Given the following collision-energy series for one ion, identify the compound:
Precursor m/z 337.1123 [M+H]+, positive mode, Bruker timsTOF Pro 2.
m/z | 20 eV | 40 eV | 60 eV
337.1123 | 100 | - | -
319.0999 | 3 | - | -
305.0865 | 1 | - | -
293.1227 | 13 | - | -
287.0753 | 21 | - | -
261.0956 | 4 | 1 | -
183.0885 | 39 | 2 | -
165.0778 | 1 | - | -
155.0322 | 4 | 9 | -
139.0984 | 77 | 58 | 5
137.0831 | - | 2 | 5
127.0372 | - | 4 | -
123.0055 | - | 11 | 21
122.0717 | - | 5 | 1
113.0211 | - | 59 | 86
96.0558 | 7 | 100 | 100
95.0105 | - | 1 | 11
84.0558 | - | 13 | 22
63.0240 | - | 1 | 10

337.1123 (C12H16F3N4O4+) dominates at low energy and 96.0558 (C4H6N3+) at high energy.
Best-fit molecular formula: C12H15F3N4O4
Write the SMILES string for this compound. COC(CC(=O)N1Cc2nnc(C)n2CC1C(=O)O)C(F)(F)F
